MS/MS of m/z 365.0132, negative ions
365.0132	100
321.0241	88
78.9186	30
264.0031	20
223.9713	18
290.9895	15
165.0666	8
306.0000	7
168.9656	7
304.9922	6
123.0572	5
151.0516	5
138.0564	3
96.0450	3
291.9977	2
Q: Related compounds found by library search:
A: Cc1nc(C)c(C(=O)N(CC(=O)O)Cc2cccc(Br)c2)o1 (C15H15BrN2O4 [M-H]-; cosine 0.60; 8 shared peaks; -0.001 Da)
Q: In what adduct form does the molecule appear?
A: [M-H]-
Q: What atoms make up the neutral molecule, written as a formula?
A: C15H15BrN2O4
Q: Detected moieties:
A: carboxylic acid, amide, benzene ring, aryl bromide
Q: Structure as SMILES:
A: Cc1noc(C)c1C(=O)N(CC(=O)O)Cc1cccc(Br)c1
Q: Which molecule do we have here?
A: 2-{N-[(3-bromophenyl)methyl]-1-(3,5-dimethyl-1,2-oxazol-4-yl)formamido}acetic acid
Q: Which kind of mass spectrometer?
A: Bruker timsTOF Pro 2
Q: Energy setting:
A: 20 eV
Q: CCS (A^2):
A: 177.2
